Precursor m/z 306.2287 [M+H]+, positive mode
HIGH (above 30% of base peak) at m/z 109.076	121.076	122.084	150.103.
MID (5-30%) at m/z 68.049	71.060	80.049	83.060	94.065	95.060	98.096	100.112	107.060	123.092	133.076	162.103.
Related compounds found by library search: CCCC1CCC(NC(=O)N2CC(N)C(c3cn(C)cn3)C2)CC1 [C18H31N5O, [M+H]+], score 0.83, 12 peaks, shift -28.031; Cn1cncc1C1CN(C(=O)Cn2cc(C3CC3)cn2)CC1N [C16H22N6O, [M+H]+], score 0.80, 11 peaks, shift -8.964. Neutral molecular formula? C16H27N5O. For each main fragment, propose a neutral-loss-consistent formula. 150.103 C8H12N3+; 122.084 C7H10N2+; 121.076 C7H9N2+; 109.076 C6H9N2+; 80.049 C5H6N+. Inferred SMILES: Cn1cncc1C1CN(CC(=O)N2CCCCCC2)CC1N. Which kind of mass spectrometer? Orbitrap ID-X. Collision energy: 60% (normalized).
